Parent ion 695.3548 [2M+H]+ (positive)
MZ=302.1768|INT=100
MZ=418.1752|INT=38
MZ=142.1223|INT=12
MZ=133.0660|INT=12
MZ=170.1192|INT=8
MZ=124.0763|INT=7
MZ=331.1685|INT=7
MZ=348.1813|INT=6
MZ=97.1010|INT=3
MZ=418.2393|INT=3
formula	C19H25NO5
groups	carboxylic acid, amide, benzene ring
smiles	CCOC1CC(NC(=O)C2CCOc3ccccc32)(C(=O)O)C1(C)C
instrument	Bruker timsTOF Pro 2
collision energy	60 eV
ccs	269.1
